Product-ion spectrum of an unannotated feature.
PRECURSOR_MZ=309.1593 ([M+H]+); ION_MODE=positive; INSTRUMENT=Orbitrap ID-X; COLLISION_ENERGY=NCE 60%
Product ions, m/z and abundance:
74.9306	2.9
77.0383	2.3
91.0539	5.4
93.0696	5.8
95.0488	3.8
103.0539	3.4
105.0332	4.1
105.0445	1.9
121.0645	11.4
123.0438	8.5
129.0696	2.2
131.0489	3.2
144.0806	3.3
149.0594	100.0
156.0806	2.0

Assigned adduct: [M+H]+. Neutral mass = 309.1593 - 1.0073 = 308.1520 Da.
Q: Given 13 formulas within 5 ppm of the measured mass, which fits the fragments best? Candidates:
C9H18F2N8O2 -0.2 ppm, 28%
C19H20N2O2 -1.5 ppm, 98%
C10H22FN6O2P -1.8 ppm, 27%
C14H20F4N2O +2.7 ppm, 18%
C12H17FN8O +3.5 ppm, 30%
m/z 149.0594 unexplained by C12H17FN8O; explained by C19H20N2O2 as C9H9O2+.
Going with C19H20N2O2 here - most fragments fit it, -1.5 ppm off, RDBE 11.
MS2 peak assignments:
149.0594 C9H9O2+, loss of C10H12N2
123.0438 C7H7O2+, loss of C12H14N2
121.0645 C8H9O+, loss of C11H12N2O
93.0696 C7H9+, loss of C12H12N2O2
91.0539 C7H7+, loss of C12H14N2O2; benzyl/tropylium
What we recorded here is N-(2,3-dihydro-1,4-benzodioxin-6-ylmethyl)-2-(1H-indol-3-yl)ethanamine, with formula C19H20N2O2 and SMILES c1cc2c(cc1CNCCc1c[nH]c3ccccc13)OCCO2.
